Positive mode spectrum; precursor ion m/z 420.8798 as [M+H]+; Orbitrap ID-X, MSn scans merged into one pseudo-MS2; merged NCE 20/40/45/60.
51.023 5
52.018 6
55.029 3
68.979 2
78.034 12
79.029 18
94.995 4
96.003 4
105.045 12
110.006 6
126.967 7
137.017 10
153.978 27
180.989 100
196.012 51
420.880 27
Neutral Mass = 419.8730
Formula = C12H9BrN2O2S4
Name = Cyto6H6
Smiles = c1c(NS(=O)(=O)c2ccc(Br)s2)ccc2nc(SC)sc12
